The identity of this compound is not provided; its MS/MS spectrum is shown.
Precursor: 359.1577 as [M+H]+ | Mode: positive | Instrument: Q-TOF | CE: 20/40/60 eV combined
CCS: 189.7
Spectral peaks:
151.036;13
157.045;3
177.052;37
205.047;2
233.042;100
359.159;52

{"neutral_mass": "358.1493", "precursor_ion": "C20H21F2N2O2+", "formula": "C20H20F2N2O2", "groups": "amide, secondary amine, benzene ring, pyrrolidine, aryl fluoride", "smiles": "O=C(c1ccc(Oc2ccc(F)cc2F)cc1)N1C2CCNCC1CC2"}
